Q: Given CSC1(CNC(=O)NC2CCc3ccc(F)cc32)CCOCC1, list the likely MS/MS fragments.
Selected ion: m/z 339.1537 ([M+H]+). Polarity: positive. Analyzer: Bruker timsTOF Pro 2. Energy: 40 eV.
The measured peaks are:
abundant (above 30% of base peak) at m/z 97.0657 / 135.0611.
less abundant (5-30%) at m/z 84.0817 / 96.0818 / 114.0922 / 115.0573 / 127.0871.
low abundance (below 5%) at m/z 79.0550 / 109.0456 / 133.0454 / 145.0687 / 157.0989.
